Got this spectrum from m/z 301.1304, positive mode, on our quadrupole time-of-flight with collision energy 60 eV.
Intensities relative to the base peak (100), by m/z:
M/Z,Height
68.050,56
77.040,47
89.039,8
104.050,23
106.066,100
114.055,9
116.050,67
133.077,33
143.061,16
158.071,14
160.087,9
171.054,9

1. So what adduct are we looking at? [M+H]+
2. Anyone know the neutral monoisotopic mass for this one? 300.1222
3. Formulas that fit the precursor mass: C14H24Cl2F2 (+2.7 ppm), C15H16N4O3 (+2.9 ppm), C13H18F2N4S (+3.7 ppm); 37 CHNOPSFCl formulas within 10 ppm
4. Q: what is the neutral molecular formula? C15H16N4O3
5. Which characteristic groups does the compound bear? carboxylic acid, amide, secondary amine, benzene ring, pyrrolidine, pyrazole
6. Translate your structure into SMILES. O=C(O)C1CCC(C(=O)Nc2cnn(-c3ccccc3)c2)N1
